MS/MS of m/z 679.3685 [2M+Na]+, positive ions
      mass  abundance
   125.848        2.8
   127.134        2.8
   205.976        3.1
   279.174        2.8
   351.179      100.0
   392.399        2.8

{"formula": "C18H24N4O2", "fragments": "351.179 C18H24N4NaO2+", "groups": "amide, methoxy, primary amine, benzene ring, pyrazole", "smiles": "CCc1nn(C)cc1CNC(=O)C1(N)CCc2c(OC)cccc21", "instrument": "Bruker timsTOF Pro 2", "collision_energy": "20 eV", "ccs": "263.4"}
